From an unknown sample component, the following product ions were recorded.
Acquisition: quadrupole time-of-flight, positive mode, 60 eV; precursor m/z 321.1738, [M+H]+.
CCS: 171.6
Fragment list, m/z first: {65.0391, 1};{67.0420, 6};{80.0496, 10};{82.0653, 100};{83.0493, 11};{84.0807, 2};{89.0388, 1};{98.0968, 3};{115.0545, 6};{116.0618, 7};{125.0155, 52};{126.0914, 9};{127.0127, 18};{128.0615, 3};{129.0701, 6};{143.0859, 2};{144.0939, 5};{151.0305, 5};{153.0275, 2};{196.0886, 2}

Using [M+H]+, the arithmetic 321.1738 - 1.0073 gives 320.1665 Da for M.
Accurate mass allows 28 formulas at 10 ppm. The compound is C18H25ClN2O (+3.1 ppm, 7 rings plus double bonds).
Explained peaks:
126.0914 C7H12NO+, loss of C11H14ClN
125.0155 C7H6Cl+, loss of C11H20N2O; chlorobenzyl
83.0493 C5H7O+, loss of C13H19ClN2
82.0653 C5H8N+, loss of C13H18ClNO
80.0496 C5H6N+, loss of C13H20ClNO
Bond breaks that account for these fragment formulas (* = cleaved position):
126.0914 *C(=O)CC1CCNCC1
125.0155 *Cc1ccccc1Cl
82.0653 *C1CCNCC1
80.0496 *CC1CCCN1*
These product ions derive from O=C(CC1CCNCC1)N1CCCC1Cc1ccccc1Cl, molecular formula C18H25ClN2O.
